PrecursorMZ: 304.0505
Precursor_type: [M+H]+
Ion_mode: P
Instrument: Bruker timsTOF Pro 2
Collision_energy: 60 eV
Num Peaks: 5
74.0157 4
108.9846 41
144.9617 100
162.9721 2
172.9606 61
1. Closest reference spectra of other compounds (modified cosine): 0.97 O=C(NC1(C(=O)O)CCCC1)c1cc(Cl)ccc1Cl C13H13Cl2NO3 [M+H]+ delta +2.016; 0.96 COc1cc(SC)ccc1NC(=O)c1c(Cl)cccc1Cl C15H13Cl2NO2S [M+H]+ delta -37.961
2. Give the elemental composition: C13H15Cl2NO3
3. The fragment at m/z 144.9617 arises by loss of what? C7H13NO3
4. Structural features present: amide; alcohol; methoxy; benzene ring; pyrrolidine; aryl chloride
5. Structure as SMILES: C1(CO)CC(OC)CN1C(=O)c1ccc(Cl)cc1Cl
